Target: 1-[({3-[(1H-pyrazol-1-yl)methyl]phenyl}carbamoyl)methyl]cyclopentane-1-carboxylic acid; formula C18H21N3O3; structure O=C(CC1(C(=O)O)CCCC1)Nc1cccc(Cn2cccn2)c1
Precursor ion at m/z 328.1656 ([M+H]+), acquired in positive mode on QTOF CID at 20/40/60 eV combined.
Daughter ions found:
79.054,"0.27" C6H7+;81.070,"0.61" C6H9+;91.055,"0.20" C7H7+;106.066,"0.94" C7H8N+;132.045,"0.44" C8H6NO+;174.103,"0.81" C10H12N3+;214.123,"0.19" C14H16NO+;242.118,"1.00" C15H16NO2+;260.129,"0.98" C15H18NO3+;282.160,"0.37" C17H20N3O+;310.155,"0.50" C18H20N3O2+;328.166,"0.28" C18H22N3O3+
